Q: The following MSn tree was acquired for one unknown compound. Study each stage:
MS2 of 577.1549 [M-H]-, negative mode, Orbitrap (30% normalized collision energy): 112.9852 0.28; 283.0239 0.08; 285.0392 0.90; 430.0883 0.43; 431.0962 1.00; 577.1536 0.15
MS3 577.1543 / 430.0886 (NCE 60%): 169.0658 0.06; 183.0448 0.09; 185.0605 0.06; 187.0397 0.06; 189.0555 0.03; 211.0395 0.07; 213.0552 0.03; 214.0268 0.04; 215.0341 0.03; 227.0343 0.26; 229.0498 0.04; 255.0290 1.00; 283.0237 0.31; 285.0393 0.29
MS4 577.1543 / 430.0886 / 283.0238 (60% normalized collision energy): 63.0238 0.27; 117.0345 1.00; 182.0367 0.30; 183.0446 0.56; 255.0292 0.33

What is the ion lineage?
C27H29O14-, minus C6H11O4 gives C21H18O10-, minus C6H11O4 gives C15H7O6-
1. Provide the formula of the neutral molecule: C27H30O14
2. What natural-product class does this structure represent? Shikimates and Phenylpropanoids / Flavonoids
3. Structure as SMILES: CC1OC(Oc2cc(O)c3c(=O)c(OC4OC(C)C(O)C(O)C4O)c(-c4ccc(O)cc4)oc3c2)C(O)C(O)C1O
4. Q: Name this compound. Kaempferitrin
